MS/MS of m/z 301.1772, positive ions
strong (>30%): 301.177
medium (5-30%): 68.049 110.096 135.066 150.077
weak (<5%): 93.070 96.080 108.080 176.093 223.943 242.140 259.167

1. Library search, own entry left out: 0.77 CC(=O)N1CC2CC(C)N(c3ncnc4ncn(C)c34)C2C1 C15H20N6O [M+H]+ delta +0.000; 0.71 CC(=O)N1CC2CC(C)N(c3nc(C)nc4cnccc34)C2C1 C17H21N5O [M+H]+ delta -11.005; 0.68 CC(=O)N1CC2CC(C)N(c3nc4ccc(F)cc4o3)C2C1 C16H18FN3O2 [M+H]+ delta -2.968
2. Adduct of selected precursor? [M+H]+
3. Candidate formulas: C15H20N6O (+0.2 ppm), C12H21FN6O2 (-3.6 ppm), C14H24F4O2 (-4.4 ppm); 10 CHNOPSFCl formulas within 5 ppm
4. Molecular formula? C15H20N6O
5. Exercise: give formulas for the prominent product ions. 150.077 C6H8N5+; 110.096 C7H12N+; 68.049 C4H6N+
6. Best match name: 1-(2-methyl-1-{3-methyl-[1,2,4]triazolo[4,3-b]pyridazin-6-yl}-octahydropyrrolo[2,3-c]pyrrol-5-yl)ethan-1-one
7. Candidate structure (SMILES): CC(=O)N1CC2CC(C)N(c3ccc4nnc(C)n4n3)C2C1
8. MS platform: Orbitrap ID-X
9. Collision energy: stepped or merged NCE 15/20/60
